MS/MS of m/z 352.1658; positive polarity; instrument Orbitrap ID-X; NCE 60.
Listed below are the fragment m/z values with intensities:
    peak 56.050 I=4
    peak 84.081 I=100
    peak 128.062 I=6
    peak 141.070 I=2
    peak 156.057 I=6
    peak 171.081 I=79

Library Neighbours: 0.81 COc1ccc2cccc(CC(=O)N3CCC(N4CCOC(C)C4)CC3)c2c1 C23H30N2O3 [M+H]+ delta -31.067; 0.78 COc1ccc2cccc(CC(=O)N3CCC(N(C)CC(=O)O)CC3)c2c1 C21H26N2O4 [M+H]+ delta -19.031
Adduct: [M+H]+
Formula: C20H21N3O3
Fragments: 171.081 C12H11O+; 156.057 C11H8O+; 128.062 C10H8+; 84.081 C5H10N+; 56.050 C3H6N+
Smiles: COc1ccc2cccc(CC(=O)N3CCCCC3c3ncon3)c2c1
